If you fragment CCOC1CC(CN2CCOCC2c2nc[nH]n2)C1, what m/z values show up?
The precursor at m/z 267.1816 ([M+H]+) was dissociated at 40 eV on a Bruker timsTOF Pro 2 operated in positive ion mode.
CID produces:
S over 30%: 86.061 98.061 111.069 152.108 167.094 198.150
M 5 to 30%: 67.056 70.041 85.053 85.066 96.057 124.077 124.113
W up to 5%: 84.045 94.065 112.051 122.097 153.078 154.122 221.141
Collision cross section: 156.2
